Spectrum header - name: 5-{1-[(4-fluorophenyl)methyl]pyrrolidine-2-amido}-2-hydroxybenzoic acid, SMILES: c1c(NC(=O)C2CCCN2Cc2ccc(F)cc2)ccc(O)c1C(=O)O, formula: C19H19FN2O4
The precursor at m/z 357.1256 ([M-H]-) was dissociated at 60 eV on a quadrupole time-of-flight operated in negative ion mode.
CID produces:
78.035:9 C5H4N-
93.035:28 C6H5O-
106.030:15 C6H4NO-
107.038:100
118.029:5 C7H4NO-
132.045:8 C8H6NO-
133.054:18 C8H7NO-
134.025:69 C7H4NO2-
CCS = 187.3
